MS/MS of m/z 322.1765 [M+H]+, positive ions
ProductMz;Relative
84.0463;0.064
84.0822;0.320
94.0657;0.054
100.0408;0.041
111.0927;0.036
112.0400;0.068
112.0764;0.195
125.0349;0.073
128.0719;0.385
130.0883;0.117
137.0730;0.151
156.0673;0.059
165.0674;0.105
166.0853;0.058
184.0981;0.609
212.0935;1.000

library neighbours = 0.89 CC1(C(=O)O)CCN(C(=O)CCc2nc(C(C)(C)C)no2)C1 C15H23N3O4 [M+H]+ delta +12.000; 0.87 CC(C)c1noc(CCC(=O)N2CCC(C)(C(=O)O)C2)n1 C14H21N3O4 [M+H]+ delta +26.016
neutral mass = 321.1689
formula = C16H23N3O4
smiles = C(Cc1nc(C2CCCC2)no1)C(=O)N1CCC(C)(C(=O)O)C1
instrument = Bruker timsTOF Pro 2
collision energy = 40 eV
ccs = 179.7
